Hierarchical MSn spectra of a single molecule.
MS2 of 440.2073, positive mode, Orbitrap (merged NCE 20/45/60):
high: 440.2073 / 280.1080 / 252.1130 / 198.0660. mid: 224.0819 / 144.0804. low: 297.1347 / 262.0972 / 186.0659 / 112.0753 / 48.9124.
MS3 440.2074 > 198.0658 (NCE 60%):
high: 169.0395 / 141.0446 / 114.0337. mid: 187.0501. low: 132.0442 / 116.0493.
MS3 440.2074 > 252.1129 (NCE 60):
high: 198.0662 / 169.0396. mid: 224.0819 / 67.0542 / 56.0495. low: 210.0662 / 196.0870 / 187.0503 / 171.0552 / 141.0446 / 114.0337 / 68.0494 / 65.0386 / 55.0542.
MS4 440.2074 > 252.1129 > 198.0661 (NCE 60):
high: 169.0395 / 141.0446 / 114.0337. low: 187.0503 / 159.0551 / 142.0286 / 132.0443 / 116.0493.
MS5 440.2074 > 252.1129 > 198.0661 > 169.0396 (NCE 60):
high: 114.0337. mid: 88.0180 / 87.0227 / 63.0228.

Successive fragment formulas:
C26H26N5O2+ -(C15H18N2O)-> C11H8N3O+
C26H26N5O2+ -(C11H12N2O)-> C15H14N3O+ -(C4H6)-> C11H8N3O+ -(CH3N)-> C10H5N2O+
1. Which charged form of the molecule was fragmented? [M+H]+
2. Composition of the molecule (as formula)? C26H25N5O2
3. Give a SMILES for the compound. C1CN(c2ncnc3c2oc2ccccc23)CCC1C(=O)NCCc1c[nH]c2ccccc12
